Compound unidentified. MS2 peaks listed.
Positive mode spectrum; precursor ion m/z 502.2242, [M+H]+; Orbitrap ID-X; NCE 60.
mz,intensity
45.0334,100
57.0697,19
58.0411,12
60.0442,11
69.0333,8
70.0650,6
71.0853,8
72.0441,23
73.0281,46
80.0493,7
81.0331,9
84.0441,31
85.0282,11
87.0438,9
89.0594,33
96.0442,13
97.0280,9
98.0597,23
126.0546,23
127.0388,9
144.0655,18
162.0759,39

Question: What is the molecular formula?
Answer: C18H35N3O13
Question: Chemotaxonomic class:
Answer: Organic oxygen compounds > Organooxygen compounds > Carbohydrates and carbohydrate conjugates
Question: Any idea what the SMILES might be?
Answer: NC1C(OC2C(CO)OC(OC3C(CO)OC(O)C(N)C3O)C(N)C2O)OC(CO)C(O)C1O
Question: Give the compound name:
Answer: D-Glucosaminide
Question: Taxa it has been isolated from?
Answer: Mycosphaerella pinodes
